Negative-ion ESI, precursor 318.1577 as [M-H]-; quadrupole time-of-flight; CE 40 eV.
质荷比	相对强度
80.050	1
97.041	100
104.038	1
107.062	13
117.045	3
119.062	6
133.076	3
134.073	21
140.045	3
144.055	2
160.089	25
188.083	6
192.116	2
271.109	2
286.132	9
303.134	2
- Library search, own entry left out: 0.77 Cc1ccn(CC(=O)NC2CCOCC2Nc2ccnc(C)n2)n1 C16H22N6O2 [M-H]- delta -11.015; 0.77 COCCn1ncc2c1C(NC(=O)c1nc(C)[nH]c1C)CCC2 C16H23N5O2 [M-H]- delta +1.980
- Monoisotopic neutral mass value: 319.1644
- Empirical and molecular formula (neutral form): C15H21N5O3
- Which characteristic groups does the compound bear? amide; methoxy; imidazole; pyrazole
- Structure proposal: COCCn1ncc2c1C(NC(=O)c1cn(C)c(=O)[nH]1)CCC2
